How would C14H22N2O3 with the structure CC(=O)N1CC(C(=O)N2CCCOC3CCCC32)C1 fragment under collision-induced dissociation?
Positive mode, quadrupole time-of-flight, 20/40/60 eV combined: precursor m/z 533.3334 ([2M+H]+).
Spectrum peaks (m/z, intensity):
strong (>30%): 154.1230 267.1712
medium (5-30%): 126.0908 226.1461
weak (<5%): 155.1204 196.1360
Ion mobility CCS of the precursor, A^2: 243.6
